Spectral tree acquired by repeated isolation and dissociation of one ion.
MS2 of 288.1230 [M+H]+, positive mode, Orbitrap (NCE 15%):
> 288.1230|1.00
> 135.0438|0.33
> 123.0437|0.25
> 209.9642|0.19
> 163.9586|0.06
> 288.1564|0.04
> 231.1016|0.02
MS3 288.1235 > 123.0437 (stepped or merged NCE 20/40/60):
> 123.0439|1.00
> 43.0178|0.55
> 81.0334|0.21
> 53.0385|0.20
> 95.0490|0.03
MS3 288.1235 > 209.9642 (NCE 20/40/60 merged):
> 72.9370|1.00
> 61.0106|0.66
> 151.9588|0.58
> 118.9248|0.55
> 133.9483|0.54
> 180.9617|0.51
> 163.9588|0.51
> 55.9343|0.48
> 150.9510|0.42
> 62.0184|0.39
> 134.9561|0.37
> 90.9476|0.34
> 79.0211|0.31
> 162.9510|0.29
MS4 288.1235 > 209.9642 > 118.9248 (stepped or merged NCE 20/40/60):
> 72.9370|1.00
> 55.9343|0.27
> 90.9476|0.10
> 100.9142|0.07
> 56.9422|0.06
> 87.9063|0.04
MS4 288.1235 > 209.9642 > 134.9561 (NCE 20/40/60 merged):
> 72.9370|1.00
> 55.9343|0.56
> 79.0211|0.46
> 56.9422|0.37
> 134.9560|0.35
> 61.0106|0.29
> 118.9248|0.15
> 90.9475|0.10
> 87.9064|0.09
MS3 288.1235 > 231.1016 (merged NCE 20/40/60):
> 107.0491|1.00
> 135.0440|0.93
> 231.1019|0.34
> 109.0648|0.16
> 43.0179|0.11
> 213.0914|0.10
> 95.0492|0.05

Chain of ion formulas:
C16H18NO4+ -(C9H11NO2)-> C7H7O2+
C16H18NO4+ -(C2H3NO)-> C14H15O3+
formula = C16H17NO4
smiles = Cc1cc(C(=O)N(C)Cc2ccc(C(=O)O)cc2)c(C)o1
